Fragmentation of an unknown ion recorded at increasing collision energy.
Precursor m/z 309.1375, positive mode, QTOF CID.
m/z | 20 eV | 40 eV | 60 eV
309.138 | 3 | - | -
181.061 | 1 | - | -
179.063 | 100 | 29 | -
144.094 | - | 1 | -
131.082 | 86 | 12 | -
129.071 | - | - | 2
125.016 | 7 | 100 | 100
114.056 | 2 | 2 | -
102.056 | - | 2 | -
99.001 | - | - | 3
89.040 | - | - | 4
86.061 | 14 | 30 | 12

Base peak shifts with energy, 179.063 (C11H12Cl+) first, then 125.016 (C7H6Cl+) at the top of the ramp.
adduct: [M+H]+
formula: C16H21ClN2O2
smiles: O=C(NC1(c2ccc(Cl)cc2)CCCC1)C1CNCCO1
